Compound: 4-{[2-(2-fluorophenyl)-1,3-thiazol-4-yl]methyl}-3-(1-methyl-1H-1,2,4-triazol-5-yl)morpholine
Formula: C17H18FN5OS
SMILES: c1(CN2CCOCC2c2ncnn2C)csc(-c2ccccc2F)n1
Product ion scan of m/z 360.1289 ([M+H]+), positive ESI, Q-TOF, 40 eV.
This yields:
    (277.082 19.7) = C14H14FN2OS+
    (249.050 8.1) = C12H10FN2OS+
    (206.044 4.0) = C11H9FNS+
    (194.028 5.9)
    (192.029 100.0) = C10H7FNS+
    (122.041 2.7)
    (70.996 3.3)
CCS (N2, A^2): 177.1
